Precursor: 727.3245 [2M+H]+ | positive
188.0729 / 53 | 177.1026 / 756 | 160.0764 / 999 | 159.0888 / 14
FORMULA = C21H21N3O3
FRAGMENTS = 177.1026 C10H13N2O+, 160.0764 C10H10NO+
GROUPS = amide, lactam, methoxy, benzene ring, indole
SMILES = COc1ccc2[nH]cc(CC(=O)Nc3ccccc3N3CCCC3=O)c2c1
INSTRUMENT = Bruker timsTOF Pro 2
COLLISION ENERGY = 60 eV
CCS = 255.8
